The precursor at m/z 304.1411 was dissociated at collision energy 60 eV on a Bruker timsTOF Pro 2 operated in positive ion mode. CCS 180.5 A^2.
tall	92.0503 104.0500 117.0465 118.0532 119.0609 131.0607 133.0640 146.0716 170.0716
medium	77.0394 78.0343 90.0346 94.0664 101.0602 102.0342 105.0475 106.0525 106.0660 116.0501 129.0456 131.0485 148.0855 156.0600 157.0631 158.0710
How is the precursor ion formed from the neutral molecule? [M+H]+
Which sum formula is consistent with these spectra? C14H17N5O3
Structure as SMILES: Cc1c(NC(=O)C2OCCOC2C)cccc1-n1cnnn1
